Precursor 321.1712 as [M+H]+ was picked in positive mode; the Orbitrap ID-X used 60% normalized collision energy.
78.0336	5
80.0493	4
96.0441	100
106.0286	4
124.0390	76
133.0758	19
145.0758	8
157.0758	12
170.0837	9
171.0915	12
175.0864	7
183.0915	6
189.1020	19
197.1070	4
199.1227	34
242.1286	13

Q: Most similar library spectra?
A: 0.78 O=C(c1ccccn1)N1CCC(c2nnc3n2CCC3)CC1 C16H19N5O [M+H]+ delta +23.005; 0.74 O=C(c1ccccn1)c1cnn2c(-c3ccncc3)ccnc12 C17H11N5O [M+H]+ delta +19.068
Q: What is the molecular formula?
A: C19H20N4O
Q: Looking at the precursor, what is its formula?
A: C19H21N4O+
Q: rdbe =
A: 12
Q: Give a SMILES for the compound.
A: Cn1c(C2CCCCN2C(=O)c2ccccn2)nc2ccccc21
